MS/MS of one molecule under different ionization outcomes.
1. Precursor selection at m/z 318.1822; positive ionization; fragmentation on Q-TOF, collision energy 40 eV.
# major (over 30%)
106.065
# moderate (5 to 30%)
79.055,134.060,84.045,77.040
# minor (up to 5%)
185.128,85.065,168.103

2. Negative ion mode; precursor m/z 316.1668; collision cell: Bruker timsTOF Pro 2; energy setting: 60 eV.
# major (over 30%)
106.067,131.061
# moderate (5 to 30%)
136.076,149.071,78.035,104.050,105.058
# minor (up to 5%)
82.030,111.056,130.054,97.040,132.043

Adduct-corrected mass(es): 317.1749 from 318.1822 as [M+H]+; 317.1741 from 316.1668 as [M-H]-.
Q: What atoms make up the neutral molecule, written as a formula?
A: C17H23N3O3
Q: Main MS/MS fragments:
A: from the [M-H]- precursor, 149.071 C8H9N2O-, 136.076 C8H10NO-, 131.061 C8H7N2-, 106.067 C7H8N-, 78.035 C5H4N-
Q: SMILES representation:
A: O=C1CCC(NC(=O)c2[nH]ccc2C2CC2)C(C2CCCO2)N1
